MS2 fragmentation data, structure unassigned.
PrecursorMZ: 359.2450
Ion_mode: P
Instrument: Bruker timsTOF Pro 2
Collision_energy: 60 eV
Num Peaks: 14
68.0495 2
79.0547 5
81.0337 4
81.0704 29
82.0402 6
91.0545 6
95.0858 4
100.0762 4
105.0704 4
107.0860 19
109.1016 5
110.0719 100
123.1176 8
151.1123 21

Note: [M+H]+ assumed; M = 359.2450 - 1.0073 = 358.2377 Da.
Mass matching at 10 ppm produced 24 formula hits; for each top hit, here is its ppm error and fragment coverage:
C17H31FN4O3 -0.8 ppm, 100%
C20H30N4O2 +2.4 ppm, 100%
C13H27FN10O +6.7 ppm, 100%
C17H34N4O2S -7.0 ppm, 100%
Parsimony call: C20H30N4O2 (+2.4 ppm, RDBE 8) beats C17H31FN4O3, which covers the fragments equally but needs more heteroatom kinds.
Breaking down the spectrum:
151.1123 C10H15O+, loss of C10H16N4O
123.1176 C9H15+, loss of C11H16N4O2
110.0719 C5H8N3+, loss of C15H23NO2
109.1016 C8H13+, loss of C12H18N4O2
107.0860 C8H11+, loss of C12H20N4O2
91.0545 C7H7+, loss of C13H24N4O2
82.0402 C3H4N3+, loss of C17H27NO2
81.0704 C6H9+, loss of C14H22N4O2
79.0547 C6H7+, loss of C14H24N4O2
The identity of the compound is COC1CC(c2nnc3n2CCC3)N(C(=O)C=C2CCC(C)(C)CC2)C1, formula C20H30N4O2.
